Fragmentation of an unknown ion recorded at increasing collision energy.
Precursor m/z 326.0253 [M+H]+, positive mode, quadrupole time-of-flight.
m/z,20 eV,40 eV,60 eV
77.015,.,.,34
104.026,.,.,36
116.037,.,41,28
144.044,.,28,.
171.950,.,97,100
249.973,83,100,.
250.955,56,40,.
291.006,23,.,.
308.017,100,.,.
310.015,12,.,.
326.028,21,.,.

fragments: 308.017 C11H11BrN5O+, 249.973 C8H5BrN5+, 104.026 C5H2N3+, 77.015 C4HN2+
formula: C11H12BrN5O2
smiles: CC(CO)NC(=O)c1ccc(-n2cc(Br)cn2)nn1
name: 6-(4-bromo-1H-pyrazol-1-yl)-N-[(2S)-1-hydroxypropan-2-yl]pyridazine-3-carboxamide
